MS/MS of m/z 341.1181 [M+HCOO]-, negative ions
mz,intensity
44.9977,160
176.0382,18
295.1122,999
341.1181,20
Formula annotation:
C14H20N2O3S
Which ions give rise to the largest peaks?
295.1122 C14H19N2O3S-
Annotated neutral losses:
CH2O2 (formic acid from the adduct) to 295.1122
Structure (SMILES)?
Cc1cccc(CNC2(C(N)=O)CCS(=O)(=O)CC2)c1
Instrument:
Orbitrap ID-X
Which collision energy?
15% (normalized)
